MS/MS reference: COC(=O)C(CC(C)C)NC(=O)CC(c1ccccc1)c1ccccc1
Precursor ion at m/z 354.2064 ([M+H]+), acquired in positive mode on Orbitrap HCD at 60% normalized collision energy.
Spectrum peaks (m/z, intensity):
44.0493 35 C2H6N+
86.0960 567 C5H12N+
152.0616 123
165.0695 140 C13H9+
166.0773 54 C13H10+
167.0851 999 C13H11+
